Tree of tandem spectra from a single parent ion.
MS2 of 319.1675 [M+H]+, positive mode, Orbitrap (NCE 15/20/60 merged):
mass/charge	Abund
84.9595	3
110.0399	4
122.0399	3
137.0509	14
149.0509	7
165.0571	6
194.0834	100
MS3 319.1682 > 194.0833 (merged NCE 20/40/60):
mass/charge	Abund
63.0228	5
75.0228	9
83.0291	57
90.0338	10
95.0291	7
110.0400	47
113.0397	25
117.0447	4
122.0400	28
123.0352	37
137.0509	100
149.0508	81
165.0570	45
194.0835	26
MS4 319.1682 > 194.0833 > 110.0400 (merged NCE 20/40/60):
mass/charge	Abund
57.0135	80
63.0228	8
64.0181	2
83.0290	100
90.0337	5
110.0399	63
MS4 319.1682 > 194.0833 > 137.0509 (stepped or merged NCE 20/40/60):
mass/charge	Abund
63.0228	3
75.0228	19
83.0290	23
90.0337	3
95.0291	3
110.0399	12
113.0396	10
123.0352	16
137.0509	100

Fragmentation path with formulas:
C15H20FN6O+ -(C7H11NO)-> C8H9FN5+ -(CH3N3)-> C7H6FN2+
Empirical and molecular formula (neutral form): C15H19FN6O
In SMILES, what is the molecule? O=C(NCc1nnnn1-c1ccc(F)cc1)NC1CCCCC1
